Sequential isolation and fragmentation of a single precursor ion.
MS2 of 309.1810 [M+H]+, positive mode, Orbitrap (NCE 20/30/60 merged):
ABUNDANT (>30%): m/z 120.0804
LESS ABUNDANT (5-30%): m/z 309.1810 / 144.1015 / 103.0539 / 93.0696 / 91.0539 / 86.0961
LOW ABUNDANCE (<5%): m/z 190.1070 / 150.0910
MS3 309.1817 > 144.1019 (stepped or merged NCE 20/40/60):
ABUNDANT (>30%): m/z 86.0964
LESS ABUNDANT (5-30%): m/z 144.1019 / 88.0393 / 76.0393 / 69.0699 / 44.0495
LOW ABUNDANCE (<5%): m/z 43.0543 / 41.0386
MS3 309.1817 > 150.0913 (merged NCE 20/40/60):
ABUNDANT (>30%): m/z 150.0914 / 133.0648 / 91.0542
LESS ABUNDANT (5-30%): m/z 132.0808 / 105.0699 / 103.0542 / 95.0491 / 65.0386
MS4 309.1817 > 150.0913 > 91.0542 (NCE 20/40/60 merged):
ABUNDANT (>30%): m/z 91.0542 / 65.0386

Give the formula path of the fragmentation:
C16H25N2O4+ -(C9H11NO2)-> C7H14NO2+
C16H25N2O4+ -(C7H13NO3)-> C9H12NO+ -(C2H5NO)-> C7H7+
Formula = C16H24N2O4
Np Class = Amino acids and Peptides > Small peptides > Dipeptides
Smiles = CC(C)CC(NC(=O)C(O)C(N)Cc1ccccc1)C(=O)O
Name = Bestatin
Main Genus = Streptomyces
